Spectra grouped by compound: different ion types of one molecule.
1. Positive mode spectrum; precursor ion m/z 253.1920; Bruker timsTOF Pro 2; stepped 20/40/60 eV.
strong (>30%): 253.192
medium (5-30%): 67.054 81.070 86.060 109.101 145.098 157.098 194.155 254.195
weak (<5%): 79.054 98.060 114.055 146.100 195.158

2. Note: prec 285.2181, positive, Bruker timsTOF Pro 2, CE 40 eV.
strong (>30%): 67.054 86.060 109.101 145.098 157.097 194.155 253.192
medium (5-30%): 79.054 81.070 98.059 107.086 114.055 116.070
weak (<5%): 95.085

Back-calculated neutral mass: 284.2109 from 253.1920 as [M+H-CH3OH]+; 284.2108 from 285.2181 as [M+H]+.
formula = C15H28N2O3
fragments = from the [M+H]+ precursor, 194.155 C12H20NO+; 157.097 C7H13N2O2+; 109.101 C8H13+; 86.060 C4H8NO+; 67.054 C5H7+
smiles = CNC(=O)C1CN(CC2(OC)CCCCCC2)CCO1
